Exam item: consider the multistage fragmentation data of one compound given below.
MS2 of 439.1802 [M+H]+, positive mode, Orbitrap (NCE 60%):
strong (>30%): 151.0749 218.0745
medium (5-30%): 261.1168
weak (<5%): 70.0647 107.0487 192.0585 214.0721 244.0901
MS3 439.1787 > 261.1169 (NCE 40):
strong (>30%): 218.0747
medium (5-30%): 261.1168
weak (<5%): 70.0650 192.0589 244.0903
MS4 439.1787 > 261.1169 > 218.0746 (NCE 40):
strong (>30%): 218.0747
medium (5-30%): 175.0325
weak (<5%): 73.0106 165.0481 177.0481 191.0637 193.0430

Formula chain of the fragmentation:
C23H27N4O3S+ -(C10H10O3)-> C13H17N4S+ -(C2H5N)-> C11H12N3S+
FORMULA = C23H26N4O3S
SMILES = COc1ccc(CC(=O)N2CCN(c3ccc(-c4nc(C)cs4)cn3)CC2)cc1OC
NAME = 2-(3,4-DIMETHOXYPHENYL)-1-{4-[5-(4-METHYL-1,3-THIAZOL-2-YL)PYRIDIN-2-YL]PIPERAZIN-1-YL}ETHAN-1-ONE
